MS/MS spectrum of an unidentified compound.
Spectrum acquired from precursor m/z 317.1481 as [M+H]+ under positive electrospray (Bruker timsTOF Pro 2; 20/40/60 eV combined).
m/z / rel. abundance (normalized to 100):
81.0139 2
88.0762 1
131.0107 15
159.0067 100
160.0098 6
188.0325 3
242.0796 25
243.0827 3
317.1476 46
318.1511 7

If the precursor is [M+H]+, then M = 317.1481 - 1.0073 = 316.1408 Da.
Of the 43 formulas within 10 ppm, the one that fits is C15H19F3N2O2 (+3.0 ppm, RDBE 6).
Fragment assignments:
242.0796 C12H11F3NO+, loss of C3H9NO
188.0325 C8H5F3NO+, loss of C7H15NO
159.0067 C7H2F3O+, loss of C8H18N2O
131.0107 C6H2F3+, loss of C9H18N2O2
Fragmentation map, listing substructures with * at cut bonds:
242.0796 *C1CCN(C(=O)c2ccc(F)c(F)c2F)CC1
159.0067 *C(=O)c1ccc(F)c(F)c1F
131.0107 *c1ccc(F)c(F)c1F
The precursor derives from 3-{[1-(2,3,4-trifluorobenzoyl)piperidin-4-yl]oxy}propan-1-amine (C15H19F3N2O2), SMILES NCCCOC1CCN(C(=O)c2ccc(F)c(F)c2F)CC1.
